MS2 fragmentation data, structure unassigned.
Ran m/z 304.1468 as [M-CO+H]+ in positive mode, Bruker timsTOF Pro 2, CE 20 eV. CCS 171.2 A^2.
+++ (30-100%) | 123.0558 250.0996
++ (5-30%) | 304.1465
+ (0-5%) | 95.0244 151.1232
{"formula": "C17H21N3O2S", "smiles": "Cn1ccc(C(=O)N2CCCN(Cc3cccs3)CC2)cc1=O"}
